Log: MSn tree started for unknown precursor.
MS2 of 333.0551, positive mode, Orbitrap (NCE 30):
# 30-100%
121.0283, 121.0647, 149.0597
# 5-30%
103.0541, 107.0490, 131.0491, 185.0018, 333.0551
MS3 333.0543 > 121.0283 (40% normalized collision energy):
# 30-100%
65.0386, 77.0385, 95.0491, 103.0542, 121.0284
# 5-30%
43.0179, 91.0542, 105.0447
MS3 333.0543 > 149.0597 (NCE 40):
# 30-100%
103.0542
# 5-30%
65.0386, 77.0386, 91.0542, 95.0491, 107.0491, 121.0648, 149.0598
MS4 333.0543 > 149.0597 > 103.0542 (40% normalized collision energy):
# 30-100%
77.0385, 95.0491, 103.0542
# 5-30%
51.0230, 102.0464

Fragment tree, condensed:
C15H13N2O5S+ -(C8H8N2O3S)-> C7H5O2+
C15H13N2O5S+ -(C6H4N2O3S)-> C9H9O2+ -(CH2O2)-> C8H7+
adduct	[M+H]+
formula	C15H12N2O5S
class	Benzo-1,4-dioxanes
smiles	O=c1c2sccc2n(CC2COc3ccccc3O2)c(=O)n1O
